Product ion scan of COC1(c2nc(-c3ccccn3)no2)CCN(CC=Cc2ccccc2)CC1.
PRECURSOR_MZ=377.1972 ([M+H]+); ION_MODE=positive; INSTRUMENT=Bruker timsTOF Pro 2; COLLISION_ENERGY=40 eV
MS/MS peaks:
91.055 7 / 115.055 22 / 117.071 100
Ion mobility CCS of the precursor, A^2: 191.6
